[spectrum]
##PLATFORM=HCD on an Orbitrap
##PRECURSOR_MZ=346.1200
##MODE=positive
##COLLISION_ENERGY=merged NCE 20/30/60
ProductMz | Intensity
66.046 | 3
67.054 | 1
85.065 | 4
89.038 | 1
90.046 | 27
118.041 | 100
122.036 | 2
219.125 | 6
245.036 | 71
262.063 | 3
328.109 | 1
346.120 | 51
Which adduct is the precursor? [M+H]+. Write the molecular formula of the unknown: C19H20ClNO3. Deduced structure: O=C(NCC1CCCO1)c1ccc(COc2ccc(Cl)cc2)cc1.
